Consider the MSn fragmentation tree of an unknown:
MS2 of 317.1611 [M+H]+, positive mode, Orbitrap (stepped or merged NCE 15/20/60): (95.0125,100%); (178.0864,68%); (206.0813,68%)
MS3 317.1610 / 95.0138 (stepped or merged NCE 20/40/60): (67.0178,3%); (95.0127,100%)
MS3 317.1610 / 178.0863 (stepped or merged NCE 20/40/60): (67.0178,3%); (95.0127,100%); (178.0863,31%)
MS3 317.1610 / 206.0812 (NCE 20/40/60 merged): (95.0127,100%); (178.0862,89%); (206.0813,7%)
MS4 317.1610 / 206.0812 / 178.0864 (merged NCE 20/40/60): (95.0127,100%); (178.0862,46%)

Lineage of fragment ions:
C16H21N4O3+, minus C6H9N3O gives C10H12NO2+
C16H21N4O3+, minus C5H9N3 gives C11H12NO3+, minus CO gives C10H12NO2+
{"formula": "C16H20N4O3", "smiles": "c1(C(=O)N2CCCCC2C(=O)NCc2ccnn2C)ccco1"}
